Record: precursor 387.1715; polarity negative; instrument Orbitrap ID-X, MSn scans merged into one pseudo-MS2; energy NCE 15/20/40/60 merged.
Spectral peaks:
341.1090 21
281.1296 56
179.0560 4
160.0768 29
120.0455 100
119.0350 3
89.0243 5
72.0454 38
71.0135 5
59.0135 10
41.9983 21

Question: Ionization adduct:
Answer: [M-H]-
Question: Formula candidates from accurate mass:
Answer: C24H24N2O3 (+0.2 ppm), C22H26F2N2S (+0.8 ppm), C14H30FN2O7P (+3.4 ppm), C13H26F2N4O7 (+4.7 ppm), C14H31ClFN4O3P (-4.8 ppm); 48 CHNOPSFCl formulas within 5 ppm
Question: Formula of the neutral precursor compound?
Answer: C24H24N2O3
Question: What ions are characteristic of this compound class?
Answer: 41.9983 = cyanate
Question: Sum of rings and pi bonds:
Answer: 14
Question: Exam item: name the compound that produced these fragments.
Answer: N-[(4-hydroxyphenyl)methyl]-N-methyl-3-phenyl-3-(phenylformamido)propanamide
Question: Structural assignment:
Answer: CN(Cc1ccc(O)cc1)C(=O)CC(NC(=O)c1ccccc1)c1ccccc1
